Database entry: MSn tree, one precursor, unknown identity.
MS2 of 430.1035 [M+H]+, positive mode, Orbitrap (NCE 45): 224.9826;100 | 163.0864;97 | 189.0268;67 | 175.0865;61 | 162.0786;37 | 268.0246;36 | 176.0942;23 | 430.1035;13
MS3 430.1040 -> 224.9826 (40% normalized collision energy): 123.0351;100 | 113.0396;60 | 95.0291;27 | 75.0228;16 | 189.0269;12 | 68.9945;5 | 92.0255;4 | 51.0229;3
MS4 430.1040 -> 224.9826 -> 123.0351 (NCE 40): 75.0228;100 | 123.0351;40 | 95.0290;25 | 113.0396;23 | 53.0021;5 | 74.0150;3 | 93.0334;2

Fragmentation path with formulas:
C18H19F3N3O4S+ -(C11H15N3O)-> C7H4F3O3S+
FORMULA	C18H18F3N3O4S
SMILES	Cc1nn(CCNS(=O)(=O)c2ccc(OC(F)(F)F)cc2)c(C)c1-c1ccco1
